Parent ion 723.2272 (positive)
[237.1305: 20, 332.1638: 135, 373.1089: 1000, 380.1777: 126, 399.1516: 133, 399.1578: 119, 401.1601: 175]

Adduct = [2M+Na]+
Formula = C19H15FN4O2
Rdbe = 14
Instrument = Bruker timsTOF Pro 2
Collision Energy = 20 eV
Ccs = 266.7
